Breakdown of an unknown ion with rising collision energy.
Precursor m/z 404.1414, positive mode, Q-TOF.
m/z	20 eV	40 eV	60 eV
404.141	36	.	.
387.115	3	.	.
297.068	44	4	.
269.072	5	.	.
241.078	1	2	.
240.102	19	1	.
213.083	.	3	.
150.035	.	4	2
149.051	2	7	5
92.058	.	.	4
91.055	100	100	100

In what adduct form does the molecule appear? [M+H]+. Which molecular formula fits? C23H18FN3O3. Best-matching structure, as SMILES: O=C(NCc1ccccc1)c1cccc(OCc2nc(-c3ccc(F)cc3)no2)c1. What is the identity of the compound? N-benzyl-3-{[3-(4-fluorophenyl)-1,2,4-oxadiazol-5-yl]methoxy}benzamide.
